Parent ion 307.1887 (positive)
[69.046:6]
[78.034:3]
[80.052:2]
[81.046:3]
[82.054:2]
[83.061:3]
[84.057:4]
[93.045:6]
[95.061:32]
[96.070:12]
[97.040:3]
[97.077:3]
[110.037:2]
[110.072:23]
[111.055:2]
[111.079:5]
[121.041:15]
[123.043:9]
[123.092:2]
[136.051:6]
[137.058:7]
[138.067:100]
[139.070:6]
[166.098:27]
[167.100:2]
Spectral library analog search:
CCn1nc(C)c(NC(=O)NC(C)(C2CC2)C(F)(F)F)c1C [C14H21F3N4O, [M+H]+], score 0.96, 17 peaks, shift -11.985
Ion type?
[M+H]+
Formulas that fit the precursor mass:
C11H23FN6O3 (-0.5 ppm), C14H22N6O2 (+3.3 ppm), C13H26N2O6 (+7.6 ppm); 20 CHNOPSFCl formulas within 10 ppm
What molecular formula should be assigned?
C14H22N6O2
Which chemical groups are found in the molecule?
methoxy, urea, pyrazole
Write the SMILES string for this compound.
CCn1nc(C)c(NC(=O)Nc2ccn(CCOC)n2)c1C
Instrument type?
Bruker timsTOF Pro 2
Energy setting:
60 eV
